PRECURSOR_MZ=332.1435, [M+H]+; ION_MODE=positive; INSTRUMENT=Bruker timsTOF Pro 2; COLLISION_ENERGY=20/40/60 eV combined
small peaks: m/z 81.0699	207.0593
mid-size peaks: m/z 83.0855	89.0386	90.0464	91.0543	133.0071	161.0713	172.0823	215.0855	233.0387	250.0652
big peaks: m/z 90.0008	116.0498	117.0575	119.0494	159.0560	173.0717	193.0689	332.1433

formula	C17H21N3O2S
precursor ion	C17H22N3O2S+
fragments	250.0652 C11H12N3O2S+, 233.0387 C11H9N2O2S+, 159.0560 C9H7N2O+, 91.0543 C7H7+, 90.0464 C7H6+, 90.0008 C2H4NOS+, 89.0386 C7H5+, 83.0855 C6H11+
groups	amide; thioether; benzene ring
smiles	c1ccc(-c2nnc(SCC(=O)NC3CCCCC3)o2)c(C)c1
name	N-cyclohexyl-2-{[5-(2-methylphenyl)-1,3,4-oxadiazol-2-yl]sulfanyl}acetamide
